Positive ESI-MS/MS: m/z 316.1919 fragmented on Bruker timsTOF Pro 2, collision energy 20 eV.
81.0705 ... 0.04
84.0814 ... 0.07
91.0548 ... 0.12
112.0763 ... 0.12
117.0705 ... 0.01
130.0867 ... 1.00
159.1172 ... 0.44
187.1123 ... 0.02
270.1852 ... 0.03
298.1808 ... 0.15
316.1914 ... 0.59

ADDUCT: [M+H]+
CANDIDATE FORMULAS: C19H25NO3 (+3.7 ppm), C9H23F2N7O3 (+5.0 ppm), C14H26ClN5O (+6.5 ppm), C14H23F2N5O (-7.8 ppm), C14H25F4NO2 (+7.9 ppm); 18 CHNOPSFCl formulas within 10 ppm
FORMULA: C19H25NO3
FRAGMENTS: 298.1808 C19H24NO2+; 159.1172 C12H15+; 130.0867 C6H12NO2+; 112.0763 C6H10NO+; 91.0548 C7H7+
DIAGNOSTIC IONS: 91.0548 = benzyl/tropylium; 84.0814 = tetrahydropyridinium (piperidine type)
GROUPS: carboxylic acid, amide, benzene ring, piperidine
SMILES: O=C(O)C1CCCN(C(=O)C2CCC(c3ccccc3)CC2)C1
NAME: 1-(4-phenylcyclohexanecarbonyl)piperidine-3-carboxylic acid
